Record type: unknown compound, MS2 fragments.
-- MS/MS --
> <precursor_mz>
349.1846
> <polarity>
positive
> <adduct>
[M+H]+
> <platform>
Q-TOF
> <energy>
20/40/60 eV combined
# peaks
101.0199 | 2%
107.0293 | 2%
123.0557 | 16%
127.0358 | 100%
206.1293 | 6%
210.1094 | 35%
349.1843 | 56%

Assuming [M+H]+, subtracting the adduct gives 349.1846 - 1.0073 = 348.1773 Da for the neutral.
The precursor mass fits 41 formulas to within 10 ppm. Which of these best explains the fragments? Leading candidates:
C15H23F3N4O2 0.0 ppm, 100%
C18H22F2N4O +3.3 ppm, 100%
C15H26F2N4OS -6.4 ppm, 100%
Coverage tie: C18H22F2N4O and C15H23F3N4O2. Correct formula C18H22F2N4O, mass error +3.3 ppm, RDBE 9.
Taking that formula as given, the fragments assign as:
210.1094 C12H14F2N+, loss of C6H9N3O
206.1293 C11H16N3O+, loss of C7H7F2N
127.0358 C7H5F2+, loss of C11H18N4O
123.0557 C6H7N2O+, loss of C12H16F2N2
Substructures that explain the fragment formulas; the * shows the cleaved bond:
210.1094 *C1CCCN(Cc2c(F)cccc2F)C1
206.1293 *CCCC(C*)NC(=O)c1cc(C)nn1C
127.0358 *Cc1c(F)cccc1F
123.0557 *C(=O)c1cc(C)nn1C
This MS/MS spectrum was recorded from Cc1cc(C(=O)NC2CCCN(Cc3c(F)cccc3F)C2)n(C)n1, which has the formula C18H22F2N4O.
